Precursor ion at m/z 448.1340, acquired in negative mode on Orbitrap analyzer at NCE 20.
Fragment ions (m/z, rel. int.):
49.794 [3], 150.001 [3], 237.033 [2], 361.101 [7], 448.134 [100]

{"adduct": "[M-H]-", "neutral_mass": "449.1409", "formula": "C24H23N3O4S", "smiles": "CNC(=O)c1c(NC(=O)c2ccc(-c3ccccc3)cc2)sc2c1CCN(C(=O)OC)C2"}
